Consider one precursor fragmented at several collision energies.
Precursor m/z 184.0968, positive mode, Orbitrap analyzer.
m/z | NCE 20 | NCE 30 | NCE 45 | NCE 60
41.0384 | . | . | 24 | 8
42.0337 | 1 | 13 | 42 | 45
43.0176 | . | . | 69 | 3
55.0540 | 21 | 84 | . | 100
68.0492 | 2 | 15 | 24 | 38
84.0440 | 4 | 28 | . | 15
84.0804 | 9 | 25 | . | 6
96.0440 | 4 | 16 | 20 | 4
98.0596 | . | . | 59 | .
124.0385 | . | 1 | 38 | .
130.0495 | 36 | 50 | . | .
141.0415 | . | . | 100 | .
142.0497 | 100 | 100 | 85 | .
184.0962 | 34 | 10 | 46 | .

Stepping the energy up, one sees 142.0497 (C6H8NO3+) lose its lead to 55.0540 (C4H7+).
Question: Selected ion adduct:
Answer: [M+H]+
Question: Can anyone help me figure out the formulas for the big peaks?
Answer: 142.0497 C6H8NO3+, 141.0415 C6H7NO3+, 130.0495 C5H8NO3+, 124.0385 C6H6NO2+, 98.0596 C5H8NO+, 96.0440 C5H6NO+, 84.0804 C5H10N+, 84.0440 C4H6NO+
Question: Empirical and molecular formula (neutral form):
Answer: C9H13NO3
Question: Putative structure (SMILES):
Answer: O=C(O)C1CC(=O)N(CC2CC2)C1
